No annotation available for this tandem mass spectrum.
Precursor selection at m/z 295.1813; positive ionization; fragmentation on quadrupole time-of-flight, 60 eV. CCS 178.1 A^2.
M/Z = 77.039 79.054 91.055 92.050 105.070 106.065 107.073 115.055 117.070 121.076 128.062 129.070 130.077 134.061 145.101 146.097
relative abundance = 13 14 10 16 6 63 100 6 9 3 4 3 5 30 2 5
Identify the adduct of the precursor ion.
[M+H]+
Monoisotopic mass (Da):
294.1732
Key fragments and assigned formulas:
134.061 C8H8NO+; 107.073 C7H9N+; 106.065 C7H8N+
Any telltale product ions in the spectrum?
91.055 = benzyl/tropylium; 77.039 = phenyl
Formula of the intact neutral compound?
C19H22N2O
Compound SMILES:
Cc1ccc(CC(=O)N2CCc3ccccc3C2(C)C)cn1
